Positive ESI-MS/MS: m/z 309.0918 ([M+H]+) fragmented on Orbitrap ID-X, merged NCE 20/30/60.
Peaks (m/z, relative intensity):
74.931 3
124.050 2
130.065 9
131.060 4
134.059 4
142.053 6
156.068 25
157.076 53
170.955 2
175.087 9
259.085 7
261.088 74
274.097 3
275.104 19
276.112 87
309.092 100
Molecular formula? C15H12N6S
Q: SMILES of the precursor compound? Cc1nc2ccccc2nc1CSc1ncnc2nc[nH]c12
